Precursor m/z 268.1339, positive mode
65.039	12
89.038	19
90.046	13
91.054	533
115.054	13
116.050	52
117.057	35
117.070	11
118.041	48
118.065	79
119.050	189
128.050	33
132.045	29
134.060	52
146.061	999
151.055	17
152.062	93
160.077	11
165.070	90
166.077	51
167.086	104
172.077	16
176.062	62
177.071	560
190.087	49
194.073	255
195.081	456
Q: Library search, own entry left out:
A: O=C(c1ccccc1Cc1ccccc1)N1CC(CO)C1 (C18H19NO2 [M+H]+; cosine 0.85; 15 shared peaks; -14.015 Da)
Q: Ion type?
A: [M+H]+
Q: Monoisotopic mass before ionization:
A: 267.1259
Q: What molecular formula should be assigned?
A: C17H17NO2
Q: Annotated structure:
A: c1(C(=O)N2CC(O)C2)ccccc1Cc1ccccc1
Q: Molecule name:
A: 1-(2-benzylbenzoyl)azetidin-3-ol
Q: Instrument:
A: Bruker timsTOF Pro 2
Q: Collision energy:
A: 40 eV
Q: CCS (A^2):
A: 159.3
